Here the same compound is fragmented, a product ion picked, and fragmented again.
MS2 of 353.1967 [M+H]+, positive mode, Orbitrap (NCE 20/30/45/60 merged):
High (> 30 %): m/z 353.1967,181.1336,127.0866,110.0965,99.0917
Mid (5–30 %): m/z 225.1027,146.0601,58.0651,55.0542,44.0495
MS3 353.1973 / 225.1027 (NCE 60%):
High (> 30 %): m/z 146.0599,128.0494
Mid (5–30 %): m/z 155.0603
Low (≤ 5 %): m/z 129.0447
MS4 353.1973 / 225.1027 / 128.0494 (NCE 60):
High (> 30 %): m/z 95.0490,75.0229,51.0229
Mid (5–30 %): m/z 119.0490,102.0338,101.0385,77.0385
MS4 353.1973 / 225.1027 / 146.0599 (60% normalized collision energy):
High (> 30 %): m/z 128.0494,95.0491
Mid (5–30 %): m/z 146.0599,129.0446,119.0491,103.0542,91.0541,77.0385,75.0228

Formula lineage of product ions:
C20H25N4O2+, minus C6H12N2O gives C14H13N2O+, minus C5H7NO gives C9H6N+
C20H25N4O2+, minus C6H12N2O gives C14H13N2O+, minus C5H5N gives C9H8NO+
1. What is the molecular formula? C20H24N4O2
2. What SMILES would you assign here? CN1CCC(N2CCC(NC(=O)c3nccc4ccccc34)CC2)C1=O
